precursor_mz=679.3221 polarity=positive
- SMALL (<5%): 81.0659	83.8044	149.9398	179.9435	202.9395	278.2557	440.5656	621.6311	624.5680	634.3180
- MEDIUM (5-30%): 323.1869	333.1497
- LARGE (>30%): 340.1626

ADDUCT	[2M+H]+
FORMULA	C17H20F3N3O
INSTRUMENT	Bruker timsTOF Pro 2
COLLISION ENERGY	20 eV
CCS	240.9
